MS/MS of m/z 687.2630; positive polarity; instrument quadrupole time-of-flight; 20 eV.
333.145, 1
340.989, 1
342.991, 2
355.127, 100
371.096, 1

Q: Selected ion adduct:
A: [2M+Na]+
Q: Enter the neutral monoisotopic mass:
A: 332.1372
Q: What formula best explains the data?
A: C17H20N2O5
Q: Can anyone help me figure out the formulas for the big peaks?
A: 355.127 C17H20N2NaO5+
